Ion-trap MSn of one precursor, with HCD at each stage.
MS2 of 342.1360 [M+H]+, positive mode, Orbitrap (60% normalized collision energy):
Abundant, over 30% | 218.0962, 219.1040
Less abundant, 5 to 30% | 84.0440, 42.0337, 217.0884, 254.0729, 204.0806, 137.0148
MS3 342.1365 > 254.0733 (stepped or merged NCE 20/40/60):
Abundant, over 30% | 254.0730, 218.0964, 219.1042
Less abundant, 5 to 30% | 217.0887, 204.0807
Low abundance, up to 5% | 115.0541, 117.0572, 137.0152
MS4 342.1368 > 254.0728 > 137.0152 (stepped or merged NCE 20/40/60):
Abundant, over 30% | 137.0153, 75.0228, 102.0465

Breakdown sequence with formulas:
C19H21ClN3O+ -(C3H8N2O)-> C16H13ClN+ -(C8H7N)-> C8H6Cl+
- Based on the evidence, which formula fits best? C19H20ClN3O
- Canonical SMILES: NC(=O)CCNCC(c1ccccc1Cl)c1c[nH]c2ccccc12
